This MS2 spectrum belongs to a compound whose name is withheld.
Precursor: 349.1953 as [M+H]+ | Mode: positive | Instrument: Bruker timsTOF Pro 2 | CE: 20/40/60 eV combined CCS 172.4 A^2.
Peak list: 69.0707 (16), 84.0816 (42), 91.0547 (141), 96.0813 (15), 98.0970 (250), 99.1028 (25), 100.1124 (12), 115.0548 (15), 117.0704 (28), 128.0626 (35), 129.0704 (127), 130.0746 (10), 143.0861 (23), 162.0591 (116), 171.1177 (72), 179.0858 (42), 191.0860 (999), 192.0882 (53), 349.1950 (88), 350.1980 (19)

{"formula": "C19H28N2O2S", "smiles": "CC1CCCN(S(=O)(=O)N2CC3CCCCC32c2ccccc2)C1"}
